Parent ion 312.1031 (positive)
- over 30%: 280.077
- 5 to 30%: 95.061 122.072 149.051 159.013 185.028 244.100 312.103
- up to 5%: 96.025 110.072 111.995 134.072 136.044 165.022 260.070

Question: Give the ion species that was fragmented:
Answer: [M+H]+
Question: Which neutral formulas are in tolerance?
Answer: C18H14FNO3 (+0.2 ppm), C16H16F3NS (+0.9 ppm), C13H15ClFN5O (+2.9 ppm), C8H18ClN7O2S (+8.7 ppm); 46 CHNOPSFCl formulas within 10 ppm
Question: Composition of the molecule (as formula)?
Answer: C13H15ClFN5O
Question: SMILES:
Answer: COCc1nc2n(n1)CC(Nc1c(F)cncc1Cl)CC2
Question: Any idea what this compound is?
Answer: 3-chloro-5-fluoro-N-[2-(methoxymethyl)-5H,6H,7H,8H-[1,2,4]triazolo[1,5-a]pyridin-6-yl]pyridin-4-amine
Question: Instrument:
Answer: Bruker timsTOF Pro 2
Question: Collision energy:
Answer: 20/40/60 eV combined
Question: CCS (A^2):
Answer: 169.8
